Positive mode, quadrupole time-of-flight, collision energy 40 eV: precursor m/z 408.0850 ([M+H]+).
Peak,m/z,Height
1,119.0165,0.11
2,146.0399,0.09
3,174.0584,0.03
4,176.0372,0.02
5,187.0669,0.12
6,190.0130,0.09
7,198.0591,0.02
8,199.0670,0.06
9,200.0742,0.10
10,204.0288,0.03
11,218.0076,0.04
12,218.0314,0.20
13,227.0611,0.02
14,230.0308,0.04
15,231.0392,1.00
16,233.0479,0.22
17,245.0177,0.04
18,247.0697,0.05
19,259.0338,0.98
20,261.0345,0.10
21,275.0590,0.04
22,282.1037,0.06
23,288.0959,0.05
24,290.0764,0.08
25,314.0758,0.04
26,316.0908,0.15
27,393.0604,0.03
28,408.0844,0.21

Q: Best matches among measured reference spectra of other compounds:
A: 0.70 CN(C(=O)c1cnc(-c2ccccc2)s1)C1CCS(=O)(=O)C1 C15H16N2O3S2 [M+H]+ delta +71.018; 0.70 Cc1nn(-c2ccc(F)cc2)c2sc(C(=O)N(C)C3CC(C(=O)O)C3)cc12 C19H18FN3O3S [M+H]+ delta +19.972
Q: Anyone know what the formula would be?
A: C18H18FN3O3S2
Q: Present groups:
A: amide; sulfone; benzene ring; thiophene; pyrazole; aryl fluoride
Q: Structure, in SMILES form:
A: c1(C)nn(-c2ccc(F)cc2)c2sc(C(=O)N(C)C3CCS(=O)(=O)C3)cc12
Q: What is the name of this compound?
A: N-(1,1-dioxo-1lambda6-thiolan-3-yl)-1-(4-fluorophenyl)-N,3-dimethyl-1H-thieno[2,3-c]pyrazole-5-carboxamide
